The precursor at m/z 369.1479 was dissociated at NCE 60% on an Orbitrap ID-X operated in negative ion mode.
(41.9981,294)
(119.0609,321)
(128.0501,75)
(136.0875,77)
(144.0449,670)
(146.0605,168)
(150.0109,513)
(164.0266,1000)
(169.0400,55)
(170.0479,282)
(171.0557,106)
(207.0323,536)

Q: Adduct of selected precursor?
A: [M-H]-
Q: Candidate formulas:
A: C15H28FO7P (-1.3 ppm), C19H23N4O2P (-1.9 ppm), C20H23ClN4O (-2.3 ppm), C15H25F3N2O3S (+3.7 ppm); 45 CHNOPSFCl formulas within 5 ppm
Q: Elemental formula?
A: C20H23ClN4O
Q: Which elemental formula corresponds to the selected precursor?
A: C20H22ClN4O-
Q: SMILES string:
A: CC(C)n1cc2c(n1)C(NC(=O)Cc1c[nH]c3cccc(Cl)c13)CCC2
Q: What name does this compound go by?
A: 2-(4-chloro-1H-indol-3-yl)-N-[2-(propan-2-yl)-4,5,6,7-tetrahydro-2H-indazol-7-yl]acetamide
